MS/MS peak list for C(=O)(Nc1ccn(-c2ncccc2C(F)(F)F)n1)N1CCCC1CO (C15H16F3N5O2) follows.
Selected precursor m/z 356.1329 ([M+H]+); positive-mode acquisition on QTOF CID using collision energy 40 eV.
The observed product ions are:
255.0493 16 C10H6F3N4O+
235.0430 100 C10H5F2N4O+
229.0699 6 C9H8F3N4+
215.0370 5
209.0639 35
207.0483 2
189.0579 20
128.0714 3 C6H10NO2+
102.0920 20 C5H12NO+
85.0652 4 C5H9O+
84.0812 10 C5H10N+
Collision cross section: 175.5
